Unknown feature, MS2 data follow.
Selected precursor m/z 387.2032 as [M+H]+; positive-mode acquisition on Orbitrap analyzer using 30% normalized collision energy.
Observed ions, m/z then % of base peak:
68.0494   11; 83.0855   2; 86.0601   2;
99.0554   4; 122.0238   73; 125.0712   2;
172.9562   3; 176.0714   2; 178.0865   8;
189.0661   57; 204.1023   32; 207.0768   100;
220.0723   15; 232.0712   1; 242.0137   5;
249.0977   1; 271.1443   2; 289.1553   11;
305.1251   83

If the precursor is [M+H]+, then M = 387.2032 - 1.0073 = 386.1959 Da.
The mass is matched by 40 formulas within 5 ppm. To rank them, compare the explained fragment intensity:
C13H26N10O2S -0.4 ppm, 98%
C20H26N4O4 +1.3 ppm, 98%
C14H27N8O3P +4.0 ppm, 98%
C15H27ClN8O2 +3.6 ppm, 84%
C17H27FN4O5 -1.6 ppm, 57%
Rather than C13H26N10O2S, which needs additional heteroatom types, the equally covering C20H26N4O4 is selected (+1.3 ppm, RDBE 10).
Annotated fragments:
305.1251 C14H17N4O4+, loss of C6H10
289.1553 C16H21N2O3+, loss of C4H6N2O
207.0768 C10H11N2O3+, loss of C10H16N2O
204.1023 C12H14NO2+, loss of C8H13N3O2
189.0661 C10H9N2O2+, loss of C10H18N2O2
178.0865 C10H12NO2+, loss of C10H15N3O2
122.0238 C6H4NO2+, loss of C14H23N3O2
99.0554 C4H7N2O+, loss of C16H20N2O3
68.0494 C4H6N+, loss of C16H21N3O4
Pieces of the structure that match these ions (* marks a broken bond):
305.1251 *Oc1cc(C(=O)N2CC(O)CC2c2nnc(CC)o2)ccn1
289.1553 *C1CC(O)CN1C(=O)c1ccnc(OC2CCCCC2)c1
207.0768 *Oc1cc(C(=O)N2CC(O)CC2*)ccn1
204.1023 *C(=O)c1ccnc(OC2CCCCC2)c1
Correct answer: CCc1nnc(C2CC(O)CN2C(=O)c2ccnc(OC3CCCCC3)c2)o1 with formula C20H26N4O4
